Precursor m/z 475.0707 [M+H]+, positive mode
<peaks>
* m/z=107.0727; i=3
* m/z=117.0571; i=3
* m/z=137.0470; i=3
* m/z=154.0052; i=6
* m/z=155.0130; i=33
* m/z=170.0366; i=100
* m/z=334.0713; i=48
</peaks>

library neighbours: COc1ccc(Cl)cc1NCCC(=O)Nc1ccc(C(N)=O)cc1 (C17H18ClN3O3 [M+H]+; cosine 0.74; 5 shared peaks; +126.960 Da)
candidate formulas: C11H14F4N10O3S2 (+1.3 ppm), C20H11F4N6O2P (+3.6 ppm), C22H19ClN2O6S (-3.8 ppm); 245 CHNOPSFCl formulas within 5 ppm
formula: C22H19ClN2O6S
fragments: 170.0366 C8H9ClNO+, 154.0052 C7H5ClNO+
smiles: COc1ccc(Cl)cc1N(CC(=O)Nc1ccc2c(c1)OCO2)S(=O)(=O)c1ccccc1
instrument: Orbitrap ID-X
collision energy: stepped or merged NCE 15/20/60
